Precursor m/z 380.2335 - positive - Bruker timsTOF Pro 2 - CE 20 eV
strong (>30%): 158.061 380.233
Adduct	[M+H]+
Neutral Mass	379.2260
Candidate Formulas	C23H29N3O2 (+0.6 ppm), C15H30F5N3O2 (+1.1 ppm), C21H34NO3P (-3.7 ppm); 34 CHNOPSFCl formulas within 10 ppm
Formula	C23H29N3O2
Smiles	Cn1ccc2ccc(C(=O)N3CCC(C4CCN(C(=O)C5CC5)CC4)C3)cc21
Name	6-[3-(1-cyclopropanecarbonylpiperidin-4-yl)pyrrolidine-1-carbonyl]-1-methyl-1H-indole
